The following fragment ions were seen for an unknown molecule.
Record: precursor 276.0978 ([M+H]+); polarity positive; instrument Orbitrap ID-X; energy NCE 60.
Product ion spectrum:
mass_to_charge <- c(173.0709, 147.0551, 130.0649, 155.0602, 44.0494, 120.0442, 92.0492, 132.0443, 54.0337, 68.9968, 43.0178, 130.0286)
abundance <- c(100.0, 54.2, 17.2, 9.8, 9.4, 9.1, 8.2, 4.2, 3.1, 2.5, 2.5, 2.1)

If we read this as [M+H]+, the neutral should be 276.0978 - 1.0073 = 275.0905 Da.
With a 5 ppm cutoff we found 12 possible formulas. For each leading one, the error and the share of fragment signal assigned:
C13H13N3O4 -0.3 ppm, 100%
C11H15F2N3OS +0.5 ppm, 49%
C8H14ClN7O2 +2.8 ppm, 61%
C13H13N3O4 explains m/z 155.0602 as C10H7N2+, a fragment for which C8H14ClN7O2 has no subformula.
Top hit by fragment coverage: C13H13N3O4 [-0.3 ppm, RDBE 9]
Peak-by-peak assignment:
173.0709 C10H9N2O+, loss of C3H5NO3
155.0602 C10H7N2+, loss of C3H7NO4
147.0551 C8H7N2O+, loss of C5H7NO3
54.0337 C3H4N+, loss of C10H10N2O4
44.0494 C2H6N+, loss of C11H8N2O4
Fragment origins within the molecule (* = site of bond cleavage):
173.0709 *C(C)c1nc(=O)c2ccccc2[nH]1
147.0551 *c1nc(=O)c2ccccc2[nH]1
State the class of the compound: Diazanaphthalenes / Benzodiazines
Solution: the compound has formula C13H13N3O4 and SMILES CC(NC(=O)CC(=O)O)c1nc(=O)c2ccccc2[nH]1.
Note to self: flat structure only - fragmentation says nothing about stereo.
